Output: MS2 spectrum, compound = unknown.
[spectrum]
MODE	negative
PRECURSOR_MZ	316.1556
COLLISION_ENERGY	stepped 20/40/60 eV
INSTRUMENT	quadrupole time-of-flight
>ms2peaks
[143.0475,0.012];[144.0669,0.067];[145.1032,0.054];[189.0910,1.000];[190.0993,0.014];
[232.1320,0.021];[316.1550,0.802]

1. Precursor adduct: [M-H]-
2. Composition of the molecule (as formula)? C18H23NO4
3. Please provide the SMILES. O=C(O)CC1CN(C(=O)CC2CCCc3ccccc32)CCO1
